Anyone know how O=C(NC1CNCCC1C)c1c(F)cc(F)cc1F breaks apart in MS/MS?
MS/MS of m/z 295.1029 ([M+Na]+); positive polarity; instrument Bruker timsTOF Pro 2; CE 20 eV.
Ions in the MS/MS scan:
strong (>30%): 181.082 224.090 295.102
medium (5-30%): 183.036 200.102 224.084
